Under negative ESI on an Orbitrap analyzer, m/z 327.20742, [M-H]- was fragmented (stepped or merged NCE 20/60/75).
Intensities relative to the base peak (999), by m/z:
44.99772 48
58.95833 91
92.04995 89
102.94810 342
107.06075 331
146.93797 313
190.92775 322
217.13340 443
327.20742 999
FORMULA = C20H28N2O2
SMILES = O=C(Nc1ccc(C(=O)N2CCCCCC2)cc1)C1CCCCC1
